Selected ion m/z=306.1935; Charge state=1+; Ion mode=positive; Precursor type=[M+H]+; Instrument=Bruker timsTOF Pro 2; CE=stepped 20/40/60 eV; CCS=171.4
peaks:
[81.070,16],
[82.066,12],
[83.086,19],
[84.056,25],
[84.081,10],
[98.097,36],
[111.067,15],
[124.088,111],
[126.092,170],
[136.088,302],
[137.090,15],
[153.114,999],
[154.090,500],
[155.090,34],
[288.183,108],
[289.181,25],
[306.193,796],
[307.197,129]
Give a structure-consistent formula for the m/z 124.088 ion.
C6H10N3+
Losses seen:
H2O (water) to 288.183
Proposed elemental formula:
C15H23N5O2
double_bond_equivalents:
7
Structure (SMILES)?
Cc1nnc(CNC(=O)CC2CCCCNC2=O)n1C1CC1
